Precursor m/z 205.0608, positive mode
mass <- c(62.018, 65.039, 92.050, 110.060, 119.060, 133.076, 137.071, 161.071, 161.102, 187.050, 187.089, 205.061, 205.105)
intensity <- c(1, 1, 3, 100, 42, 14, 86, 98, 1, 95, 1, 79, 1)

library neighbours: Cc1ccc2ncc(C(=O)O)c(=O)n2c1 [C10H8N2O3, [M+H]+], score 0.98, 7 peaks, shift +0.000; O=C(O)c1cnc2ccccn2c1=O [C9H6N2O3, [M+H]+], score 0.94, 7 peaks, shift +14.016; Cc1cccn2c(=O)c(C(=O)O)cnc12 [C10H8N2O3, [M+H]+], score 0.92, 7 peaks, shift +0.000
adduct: [M+H]+
formula: C10H8N2O3
rdbe: 8
groups: carboxylic acid, pyridine, pyrimidine
smiles: Cc1ccn2c(=O)c(C(=O)O)cnc2c1
instrument: Orbitrap ID-X
collision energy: 30% (normalized)
